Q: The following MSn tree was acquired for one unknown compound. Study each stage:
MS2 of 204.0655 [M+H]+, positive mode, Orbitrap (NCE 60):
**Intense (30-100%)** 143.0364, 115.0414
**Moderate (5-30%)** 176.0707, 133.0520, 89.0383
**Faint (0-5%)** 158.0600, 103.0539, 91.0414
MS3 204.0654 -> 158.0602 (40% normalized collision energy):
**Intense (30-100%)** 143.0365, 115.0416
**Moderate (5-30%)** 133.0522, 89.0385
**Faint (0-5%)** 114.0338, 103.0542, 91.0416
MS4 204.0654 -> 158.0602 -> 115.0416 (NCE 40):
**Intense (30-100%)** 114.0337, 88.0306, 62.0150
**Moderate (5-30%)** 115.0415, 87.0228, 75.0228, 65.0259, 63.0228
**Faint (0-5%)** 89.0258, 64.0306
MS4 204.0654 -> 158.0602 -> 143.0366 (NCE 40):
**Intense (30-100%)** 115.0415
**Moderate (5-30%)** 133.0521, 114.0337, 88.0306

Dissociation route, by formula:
C11H10NO3+ -(CH2O2)-> C10H8NO+ -(C2H3O)-> C8H5N+
C11H10NO3+ -(CH2O2)-> C10H8NO+ -(CH3)-> C9H5NO+
1. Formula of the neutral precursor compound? C11H9NO3
2. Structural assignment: COc1nc(C(=O)O)cc2ccccc12
